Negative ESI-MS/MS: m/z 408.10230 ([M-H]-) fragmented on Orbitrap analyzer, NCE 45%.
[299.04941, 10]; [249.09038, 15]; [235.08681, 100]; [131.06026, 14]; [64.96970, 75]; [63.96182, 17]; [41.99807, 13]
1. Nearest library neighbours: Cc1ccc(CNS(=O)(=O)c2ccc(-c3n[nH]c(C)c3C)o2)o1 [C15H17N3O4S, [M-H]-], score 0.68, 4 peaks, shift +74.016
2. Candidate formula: C21H19N3O4S
3. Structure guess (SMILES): Cc1ccc(-c2noc(-c3cccc(S(=O)(=O)NCc4ccc(C)o4)c3)n2)cc1
4. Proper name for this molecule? N-[(5-METHYLFURAN-2-YL)METHYL]-3-[3-(4-METHYLPHENYL)-1,2,4-OXADIAZOL-5-YL]BENZENE-1-SULFONAMIDE
